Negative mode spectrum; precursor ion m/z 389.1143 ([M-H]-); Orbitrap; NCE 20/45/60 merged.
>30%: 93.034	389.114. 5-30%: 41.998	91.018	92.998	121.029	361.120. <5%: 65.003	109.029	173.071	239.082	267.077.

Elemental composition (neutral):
C22H18N2O5
Compound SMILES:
O=C(Nc1ccc2c(c1)N(C(=O)c1ccco1)CCC2)c1ccc2c(c1)OCO2
